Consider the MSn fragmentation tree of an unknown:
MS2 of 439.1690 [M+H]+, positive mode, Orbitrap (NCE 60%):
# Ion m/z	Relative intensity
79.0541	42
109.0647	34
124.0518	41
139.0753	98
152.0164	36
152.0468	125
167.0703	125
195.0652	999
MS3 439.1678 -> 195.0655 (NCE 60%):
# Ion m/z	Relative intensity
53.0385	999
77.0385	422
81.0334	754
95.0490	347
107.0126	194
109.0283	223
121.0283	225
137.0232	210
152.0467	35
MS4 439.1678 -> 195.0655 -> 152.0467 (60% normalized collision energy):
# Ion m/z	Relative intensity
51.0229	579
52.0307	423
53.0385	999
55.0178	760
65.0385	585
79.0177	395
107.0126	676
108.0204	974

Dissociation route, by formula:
C24H27N2O4S+ -(C14H16N2S)-> C10H11O4+ -(C2H3O)-> C8H8O3+
{"formula": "C24H26N2O4S", "smiles": "COc1cc(C(=O)NCC(c2cccs2)N2CCc3ccccc32)cc(OC)c1OC"}
